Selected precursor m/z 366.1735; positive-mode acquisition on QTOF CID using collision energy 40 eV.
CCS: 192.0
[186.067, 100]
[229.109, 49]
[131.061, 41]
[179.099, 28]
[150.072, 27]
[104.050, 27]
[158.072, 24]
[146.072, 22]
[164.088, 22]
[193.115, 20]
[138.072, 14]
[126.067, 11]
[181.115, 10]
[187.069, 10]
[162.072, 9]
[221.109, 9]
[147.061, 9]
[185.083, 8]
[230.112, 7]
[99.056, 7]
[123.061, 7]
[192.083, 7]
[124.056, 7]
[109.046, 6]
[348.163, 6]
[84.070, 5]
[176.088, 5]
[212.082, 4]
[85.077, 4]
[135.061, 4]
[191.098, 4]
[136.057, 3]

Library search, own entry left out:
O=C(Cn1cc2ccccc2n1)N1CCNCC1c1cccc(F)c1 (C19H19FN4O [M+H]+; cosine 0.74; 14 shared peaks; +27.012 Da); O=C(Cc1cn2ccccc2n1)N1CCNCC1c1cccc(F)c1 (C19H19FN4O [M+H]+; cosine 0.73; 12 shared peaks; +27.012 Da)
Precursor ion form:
[M+H]+
Formulas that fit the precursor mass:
C9H25F2N7O4S (+1.5 ppm), C20H20FN5O (+2.8 ppm), C20H23N5S (-3.3 ppm), C14H22F3N5O3 (-3.4 ppm), C17H30ClFNO2P (-6.7 ppm); 57 CHNOPSFCl formulas within 10 ppm
Proposed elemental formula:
C20H20FN5O
What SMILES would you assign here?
O=C(Cn1cnc(-c2ccccc2)n1)N1CCNCC1c1cccc(F)c1
